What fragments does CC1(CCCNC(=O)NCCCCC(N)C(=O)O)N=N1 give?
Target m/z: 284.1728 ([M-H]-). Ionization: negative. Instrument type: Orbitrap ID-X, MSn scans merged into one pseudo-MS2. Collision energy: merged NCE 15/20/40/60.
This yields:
41.9982	6	CNO-
127.0875	6	C6H11N2O-
128.0715	2	C6H10NO2-
145.0980	100	C6H13N2O2-
171.0772	4	C7H11N2O3-
284.1719	7	C12H22N5O3-
